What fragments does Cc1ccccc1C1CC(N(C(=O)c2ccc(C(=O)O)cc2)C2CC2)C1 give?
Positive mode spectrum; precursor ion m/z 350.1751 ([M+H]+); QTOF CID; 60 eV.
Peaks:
77.039 9
79.055 9
91.055 31
93.034 4
103.018 3
103.055 15
105.070 100
115.055 53
117.071 28
121.029 29
127.055 9
128.063 29
129.071 51
130.078 56
143.087 7
145.102 11
149.027 23
CCS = 192.4
